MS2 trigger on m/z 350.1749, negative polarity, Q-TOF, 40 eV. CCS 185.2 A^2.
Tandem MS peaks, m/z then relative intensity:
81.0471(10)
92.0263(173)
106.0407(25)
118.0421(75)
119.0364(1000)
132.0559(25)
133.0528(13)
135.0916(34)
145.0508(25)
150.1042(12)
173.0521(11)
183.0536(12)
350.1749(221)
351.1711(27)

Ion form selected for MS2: [M-H]-
Elemental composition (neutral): C18H21N7O
Predicted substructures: lactam, aniline nitrogen, nitrile, imidazole, pyrimidine
Write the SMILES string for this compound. Cn1ccnc1C1C(CNc2nccc(C#N)n2)CCC(=O)N1C1CC1
